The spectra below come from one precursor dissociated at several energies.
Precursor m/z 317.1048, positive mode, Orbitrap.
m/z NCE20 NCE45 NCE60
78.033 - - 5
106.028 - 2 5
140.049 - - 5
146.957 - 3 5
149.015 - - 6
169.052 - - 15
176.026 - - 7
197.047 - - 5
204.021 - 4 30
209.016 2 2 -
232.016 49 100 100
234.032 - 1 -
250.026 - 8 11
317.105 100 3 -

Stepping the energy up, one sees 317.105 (C17H18ClN2O2+) lose its lead to 232.016 (C12H7ClNO2+).
- Ionized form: [M+H]+
- Which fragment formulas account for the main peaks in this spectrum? 232.016 C12H7ClNO2+, 204.021 C11H7ClNO+
- What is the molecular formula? C17H17ClN2O2
- SMILES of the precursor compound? O=C(c1cccnc1Oc1ccccc1Cl)N1CCCCC1
